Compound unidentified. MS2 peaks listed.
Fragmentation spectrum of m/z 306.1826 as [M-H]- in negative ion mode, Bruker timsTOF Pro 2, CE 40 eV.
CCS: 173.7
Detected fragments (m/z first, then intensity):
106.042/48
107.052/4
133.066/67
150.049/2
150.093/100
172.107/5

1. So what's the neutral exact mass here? 307.1896
2. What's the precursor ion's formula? C16H24N3O3-
3. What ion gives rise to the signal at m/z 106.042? C5H4N3-
4. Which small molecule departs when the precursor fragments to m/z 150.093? C7H12N2O2
5. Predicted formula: C16H25N3O3
6. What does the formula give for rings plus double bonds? 6
7. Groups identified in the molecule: phenol; tertiary amine; urea; benzene ring; morpholine
8. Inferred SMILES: CC(Cc1ccc(O)cc1)NC(=O)NCCN1CCOCC1
